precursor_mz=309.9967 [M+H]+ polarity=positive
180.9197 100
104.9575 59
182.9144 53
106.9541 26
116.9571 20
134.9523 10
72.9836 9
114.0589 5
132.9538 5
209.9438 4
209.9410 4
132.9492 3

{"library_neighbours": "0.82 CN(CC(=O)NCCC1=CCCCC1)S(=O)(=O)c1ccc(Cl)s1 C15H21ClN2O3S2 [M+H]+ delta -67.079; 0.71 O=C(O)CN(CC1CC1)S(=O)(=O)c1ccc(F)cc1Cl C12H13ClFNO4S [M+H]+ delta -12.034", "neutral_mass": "308.9896", "candidate_formulas": "C10H12ClNO4S2 (-0.7 ppm), C9H10ClFN3O2PS (-3.1 ppm), C12H6ClFN3O2P (+7.8 ppm), C8H5F2N3O6S (+8.8 ppm), C8H15Cl2FNO2PS (-9.1 ppm); 63 CHNOPSFCl formulas within 10 ppm", "formula": "C10H12ClNO4S2", "smiles": "c1(S(=O)(=O)N(CC(=O)O)CC2CC2)ccc(Cl)s1", "name": "2-[N-(cyclopropylmethyl)-5-chlorothiophene-2-sulfonamido]acetic acid", "instrument": "Bruker timsTOF Pro 2", "collision_energy": "40 eV", "ccs": "162.0"}
